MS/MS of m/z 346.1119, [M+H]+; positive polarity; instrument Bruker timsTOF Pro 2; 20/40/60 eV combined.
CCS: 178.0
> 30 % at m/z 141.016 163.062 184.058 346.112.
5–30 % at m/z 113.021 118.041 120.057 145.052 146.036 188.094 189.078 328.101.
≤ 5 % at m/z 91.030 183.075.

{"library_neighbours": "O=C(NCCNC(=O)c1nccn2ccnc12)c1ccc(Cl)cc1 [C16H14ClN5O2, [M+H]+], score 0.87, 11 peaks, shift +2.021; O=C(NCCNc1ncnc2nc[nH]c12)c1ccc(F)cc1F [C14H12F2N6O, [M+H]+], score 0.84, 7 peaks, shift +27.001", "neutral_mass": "345.1037", "candidate_formulas": "C16H13F2N5O2 (+2.6 ppm), C13H19F4NO3S (+7.1 ppm), C21H13F2N3 (-9.1 ppm); 73 CHNOPSFCl formulas within 10 ppm", "formula": "C16H13F2N5O2", "fragments": "328.101 C16H12F2N5O+, 184.058 C9H8F2NO+, 141.016 C7H3F2O+, 113.021 C6H3F2+", "neutral_losses": "H2O (water) to 328.101", "smiles": "O=C(NCCNC(=O)c1nccn2ccnc12)c1ccc(F)cc1F", "name": "2,4-difluoro-N-[2-({imidazo[1,2-a]pyrazin-8-yl}formamido)ethyl]benzamide"}
